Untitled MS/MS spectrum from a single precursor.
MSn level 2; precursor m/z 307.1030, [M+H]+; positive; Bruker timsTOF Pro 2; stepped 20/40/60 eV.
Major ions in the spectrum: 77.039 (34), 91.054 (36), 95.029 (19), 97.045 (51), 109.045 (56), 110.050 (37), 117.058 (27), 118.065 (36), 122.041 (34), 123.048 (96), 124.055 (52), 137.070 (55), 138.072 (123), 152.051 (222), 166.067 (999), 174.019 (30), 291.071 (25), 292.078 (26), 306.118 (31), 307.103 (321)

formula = C14H15FN4OS
groups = amide, aniline nitrogen, benzene ring, aryl fluoride
smiles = Fc1cc(C(=O)Nc2nnc(C3CC3)s2)ccc1N(C)C
